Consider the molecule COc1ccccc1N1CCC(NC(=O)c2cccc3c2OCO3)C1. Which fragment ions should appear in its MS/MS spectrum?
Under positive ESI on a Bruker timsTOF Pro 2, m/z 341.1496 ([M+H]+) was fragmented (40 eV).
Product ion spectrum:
120.045:34 121.029:26 121.053:43 133.053:86 136.077:95 144.081:22 145.089:21 148.077:33 149.024:999 160.077:67 161.084:105 174.092:33 176.108:352 218.082:27 341.151:38
CCS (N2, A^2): 180.9
